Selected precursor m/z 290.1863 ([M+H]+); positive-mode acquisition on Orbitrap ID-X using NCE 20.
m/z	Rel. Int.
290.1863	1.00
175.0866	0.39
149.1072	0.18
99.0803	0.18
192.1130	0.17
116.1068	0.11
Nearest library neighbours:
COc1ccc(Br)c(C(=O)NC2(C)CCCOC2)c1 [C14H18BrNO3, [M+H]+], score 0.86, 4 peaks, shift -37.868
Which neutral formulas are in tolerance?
C16H23N3O2 (0.0 ppm), C9H23N9S (-2.4 ppm), C11H24ClN7 (+2.9 ppm); 5 CHNOPSFCl formulas within 5 ppm
What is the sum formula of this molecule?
C16H23N3O2
Annotate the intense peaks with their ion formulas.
192.1130 C10H14N3O+; 175.0866 C10H11N2O+; 149.1072 C9H13N2+; 116.1068 C6H14NO+; 99.0803 C6H11O+
Structure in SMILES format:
CC1OCCC1(C)NC(=O)Nc1ccc(C2CCC2)cn1
